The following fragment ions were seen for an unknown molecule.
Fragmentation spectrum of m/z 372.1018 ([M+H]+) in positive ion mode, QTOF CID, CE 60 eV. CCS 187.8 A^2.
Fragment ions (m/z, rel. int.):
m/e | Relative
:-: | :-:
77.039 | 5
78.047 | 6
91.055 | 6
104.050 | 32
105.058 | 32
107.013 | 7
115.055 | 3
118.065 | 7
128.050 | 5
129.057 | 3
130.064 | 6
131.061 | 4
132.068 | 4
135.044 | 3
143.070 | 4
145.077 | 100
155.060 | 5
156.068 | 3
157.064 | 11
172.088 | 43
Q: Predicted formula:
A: C18H17N3O4S
Q: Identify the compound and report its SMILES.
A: Cc1ccc(-n2cccn2)cc1NS(=O)(=O)c1ccc2c(c1)OCCO2
